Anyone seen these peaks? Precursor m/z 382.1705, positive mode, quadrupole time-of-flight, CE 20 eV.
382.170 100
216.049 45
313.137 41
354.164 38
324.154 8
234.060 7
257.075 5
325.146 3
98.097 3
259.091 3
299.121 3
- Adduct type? [M+H]+
- Neutral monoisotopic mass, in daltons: 381.1623
- What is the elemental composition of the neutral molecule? C20H23N5OS
- In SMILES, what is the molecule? Cc1ccc(-c2nc(C(=O)N3CCCC(Cn4ccnn4)C3)cs2)c(C)c1
